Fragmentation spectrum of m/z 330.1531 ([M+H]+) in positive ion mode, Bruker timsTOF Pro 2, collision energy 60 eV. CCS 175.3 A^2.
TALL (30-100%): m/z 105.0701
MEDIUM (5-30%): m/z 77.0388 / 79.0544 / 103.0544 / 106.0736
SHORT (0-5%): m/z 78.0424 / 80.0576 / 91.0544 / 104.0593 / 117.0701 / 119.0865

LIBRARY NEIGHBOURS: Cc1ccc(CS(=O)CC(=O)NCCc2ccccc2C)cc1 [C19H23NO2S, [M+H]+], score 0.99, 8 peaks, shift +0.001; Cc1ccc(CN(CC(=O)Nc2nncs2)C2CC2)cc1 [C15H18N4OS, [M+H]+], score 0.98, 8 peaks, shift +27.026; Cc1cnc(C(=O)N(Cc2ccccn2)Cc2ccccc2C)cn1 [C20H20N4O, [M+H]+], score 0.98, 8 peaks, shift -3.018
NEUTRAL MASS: 329.1449
FORMULA: C19H23NO2S
DIAGNOSTIC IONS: 77.0388 = phenyl
SMILES: Cc1cccc(CS(=O)CC(=O)NCCc2ccccc2C)c1
